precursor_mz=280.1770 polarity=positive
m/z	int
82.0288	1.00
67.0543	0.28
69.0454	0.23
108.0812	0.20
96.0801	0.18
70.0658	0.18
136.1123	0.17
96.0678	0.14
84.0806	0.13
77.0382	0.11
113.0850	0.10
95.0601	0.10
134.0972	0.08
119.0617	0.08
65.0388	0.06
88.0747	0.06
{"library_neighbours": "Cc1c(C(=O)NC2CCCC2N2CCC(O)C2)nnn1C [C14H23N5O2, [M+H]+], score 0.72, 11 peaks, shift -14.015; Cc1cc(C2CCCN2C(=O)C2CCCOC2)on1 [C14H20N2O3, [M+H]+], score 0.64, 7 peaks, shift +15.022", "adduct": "[M+H]+", "formula": "C13H21N5O2", "fragments": "108.0812 C7H10N+; 96.0801 C6H10N+; 82.0288 C4H4NO+; 70.0658 C4H8N+; 67.0543 C5H7+", "diagnostic_ions": "70.0658 = pyrrolinium (proline/pyrrolidine immonium)", "smiles": "Cn1nncc1C(=O)NC1CCCC1N1CCC(O)C1", "instrument": "Bruker timsTOF Pro 2", "collision_energy": "60 eV", "ccs": "167.9"}
